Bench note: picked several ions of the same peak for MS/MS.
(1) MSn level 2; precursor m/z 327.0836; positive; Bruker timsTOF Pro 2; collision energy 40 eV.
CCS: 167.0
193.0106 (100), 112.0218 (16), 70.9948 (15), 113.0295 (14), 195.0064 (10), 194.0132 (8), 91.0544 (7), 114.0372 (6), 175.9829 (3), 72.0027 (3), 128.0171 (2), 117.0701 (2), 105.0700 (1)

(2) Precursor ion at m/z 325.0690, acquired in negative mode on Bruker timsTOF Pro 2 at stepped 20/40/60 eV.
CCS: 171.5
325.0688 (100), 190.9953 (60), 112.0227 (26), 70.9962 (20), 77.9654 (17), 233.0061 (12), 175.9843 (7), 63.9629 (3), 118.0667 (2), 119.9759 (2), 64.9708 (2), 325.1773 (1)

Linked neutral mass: 326.0763 from 327.0836 as [M+H]+, 326.0763 from 325.0690 as [M-H]-
- Which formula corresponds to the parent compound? C14H18N2O3S2
- What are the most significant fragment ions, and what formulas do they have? from the [M+H]+ precursor, 175.9829 C5H6NO2S2+; 114.0372 C5H8NS+; 113.0295 C5H7NS+; 112.0218 C5H6NS+; 91.0544 C7H7+
- SMILES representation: Cc1nc(C)c(S(=O)(=O)NC(CO)Cc2ccccc2)s1
